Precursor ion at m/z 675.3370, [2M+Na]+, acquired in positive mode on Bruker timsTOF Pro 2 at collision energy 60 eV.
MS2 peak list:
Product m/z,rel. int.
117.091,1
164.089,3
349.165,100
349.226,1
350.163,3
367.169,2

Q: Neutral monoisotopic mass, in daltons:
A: 326.1743
Q: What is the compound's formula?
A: C18H22N4O2
Q: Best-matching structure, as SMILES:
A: CCC(CC)n1ncc(C(=O)NCc2nc3ccccc3o2)c1C
